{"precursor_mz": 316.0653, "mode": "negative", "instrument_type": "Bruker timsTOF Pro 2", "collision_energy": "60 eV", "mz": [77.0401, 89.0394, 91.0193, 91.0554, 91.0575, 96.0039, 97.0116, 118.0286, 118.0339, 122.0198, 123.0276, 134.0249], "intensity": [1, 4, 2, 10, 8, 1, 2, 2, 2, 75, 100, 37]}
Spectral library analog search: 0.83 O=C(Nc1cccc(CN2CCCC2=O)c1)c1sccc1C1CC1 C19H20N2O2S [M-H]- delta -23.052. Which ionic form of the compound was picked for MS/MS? [M-H]-. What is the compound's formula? C16H15NO4S. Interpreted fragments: 134.0249 C7H4NO2-, 123.0276 C7H7S-, 122.0198 C7H6S-, 91.0554 C7H7-, 89.0394 C7H5-. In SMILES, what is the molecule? COc1cc(NC(=O)c2sccc2C2CC2)ccc1C(=O)O.
